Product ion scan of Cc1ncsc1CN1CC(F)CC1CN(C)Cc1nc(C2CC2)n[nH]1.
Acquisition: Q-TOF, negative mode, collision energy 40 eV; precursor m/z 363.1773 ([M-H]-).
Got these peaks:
mass	Rel. Int.
121.064	100
149.083	3
151.099	25
195.095	2
222.108	4
343.171	6
363.179	2
